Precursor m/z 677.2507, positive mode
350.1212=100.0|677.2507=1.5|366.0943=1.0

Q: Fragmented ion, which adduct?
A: [2M+Na]+
Q: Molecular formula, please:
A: C14H16F3N5O
Q: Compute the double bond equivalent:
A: 8
Q: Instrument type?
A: Bruker timsTOF Pro 2
Q: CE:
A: 20 eV
Q: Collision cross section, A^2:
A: 243.7
